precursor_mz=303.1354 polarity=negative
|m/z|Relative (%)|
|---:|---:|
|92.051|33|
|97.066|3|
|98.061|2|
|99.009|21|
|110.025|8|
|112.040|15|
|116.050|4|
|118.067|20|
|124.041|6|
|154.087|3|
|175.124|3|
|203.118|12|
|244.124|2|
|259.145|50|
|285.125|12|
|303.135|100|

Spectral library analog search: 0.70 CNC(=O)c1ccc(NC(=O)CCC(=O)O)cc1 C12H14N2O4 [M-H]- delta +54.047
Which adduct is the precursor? [M-H]-
Formula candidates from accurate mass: C16H20N2O4 (+1.2 ppm), C10H21N6O3P (+4.6 ppm), C17H21FN2S (+5.7 ppm); 29 CHNOPSFCl formulas within 10 ppm
Determine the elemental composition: C16H20N2O4
PRECURSOR_FORMULA: C16H19N2O4-
Detected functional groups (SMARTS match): carboxylic acid; amide; lactam; benzene ring
What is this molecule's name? 3-[methyl(2-oxo-1-phenylpiperidin-3-yl)carbamoyl]propanoic acid
Structure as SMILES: CN(C(=O)CCC(=O)O)C1CCCN(c2ccccc2)C1=O
Which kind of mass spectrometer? Bruker timsTOF Pro 2
Energy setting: 20/40/60 eV combined
Collision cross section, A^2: 174.9
